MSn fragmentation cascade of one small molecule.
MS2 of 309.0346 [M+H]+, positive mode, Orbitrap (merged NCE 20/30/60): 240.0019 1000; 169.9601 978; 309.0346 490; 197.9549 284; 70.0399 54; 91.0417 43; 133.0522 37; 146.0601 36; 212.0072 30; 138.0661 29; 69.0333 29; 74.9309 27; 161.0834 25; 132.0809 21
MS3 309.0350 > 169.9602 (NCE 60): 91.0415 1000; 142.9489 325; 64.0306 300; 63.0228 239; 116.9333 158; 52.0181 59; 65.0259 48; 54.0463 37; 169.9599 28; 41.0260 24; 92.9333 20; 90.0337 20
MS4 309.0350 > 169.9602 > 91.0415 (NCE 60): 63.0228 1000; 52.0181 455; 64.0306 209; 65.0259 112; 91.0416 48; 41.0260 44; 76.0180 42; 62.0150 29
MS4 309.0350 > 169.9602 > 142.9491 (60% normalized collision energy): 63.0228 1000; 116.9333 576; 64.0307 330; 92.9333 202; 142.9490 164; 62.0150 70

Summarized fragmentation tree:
C12H14BrN4O+ -(C6H9N3O)-> C6H5BrN+ -(Br)-> C6H5N+
C12H14BrN4O+ -(C6H9N3O)-> C6H5BrN+ -(CHN)-> C5H4Br+
FORMULA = C12H13BrN4O
SMILES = CC(Cn1cncn1)C(=O)Nc1ccc(Br)cc1
